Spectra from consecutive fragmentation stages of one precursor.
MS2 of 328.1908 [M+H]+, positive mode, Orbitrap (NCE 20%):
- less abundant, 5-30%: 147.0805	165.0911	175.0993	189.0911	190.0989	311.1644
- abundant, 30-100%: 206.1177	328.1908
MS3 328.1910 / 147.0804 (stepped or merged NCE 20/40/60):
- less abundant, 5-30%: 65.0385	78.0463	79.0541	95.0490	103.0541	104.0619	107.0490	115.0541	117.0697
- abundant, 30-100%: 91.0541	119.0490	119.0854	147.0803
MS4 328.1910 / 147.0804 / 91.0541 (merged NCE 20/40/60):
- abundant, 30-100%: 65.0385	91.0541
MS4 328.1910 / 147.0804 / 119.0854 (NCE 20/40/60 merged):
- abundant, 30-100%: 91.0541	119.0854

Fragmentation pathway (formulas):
C20H26NO3+, minus C10H15NO2 gives C10H11O+, minus C3H4O gives C7H7+
C20H26NO3+, minus C10H15NO2 gives C10H11O+, minus CO gives C9H11+
From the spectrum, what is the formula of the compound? C20H25NO3
SMILES: CCc1ccc(OCC2NCCc3cc(OC)c(OC)cc32)cc1
